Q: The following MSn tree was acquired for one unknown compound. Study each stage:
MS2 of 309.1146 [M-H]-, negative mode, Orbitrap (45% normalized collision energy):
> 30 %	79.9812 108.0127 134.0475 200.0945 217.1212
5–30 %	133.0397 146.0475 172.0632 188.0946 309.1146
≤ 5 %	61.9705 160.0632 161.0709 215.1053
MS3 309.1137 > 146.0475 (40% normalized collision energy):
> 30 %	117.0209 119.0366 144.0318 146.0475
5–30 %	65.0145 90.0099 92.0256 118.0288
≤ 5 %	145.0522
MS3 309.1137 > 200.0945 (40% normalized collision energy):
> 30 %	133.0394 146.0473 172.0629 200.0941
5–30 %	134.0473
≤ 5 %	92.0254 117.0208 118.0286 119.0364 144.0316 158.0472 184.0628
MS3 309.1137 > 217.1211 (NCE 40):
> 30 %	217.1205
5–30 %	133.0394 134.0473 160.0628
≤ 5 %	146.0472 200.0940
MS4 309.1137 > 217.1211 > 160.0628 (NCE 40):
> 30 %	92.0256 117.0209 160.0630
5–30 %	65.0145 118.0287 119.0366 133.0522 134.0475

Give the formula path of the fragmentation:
C12H17N6O2S- -(C6H13NO2S)-> C6H4N5-
C12H17N6O2S- -(C2H7NO2S)-> C10H10N5-
C12H17N6O2S- -(C2H4O2S)-> C10H13N6- -(C3H7N)-> C7H6N5-
What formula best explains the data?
C12H18N6O2S
Structure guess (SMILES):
CCS(=O)(=O)NC1CCN(c2ncnc3nc[nH]c23)CC1
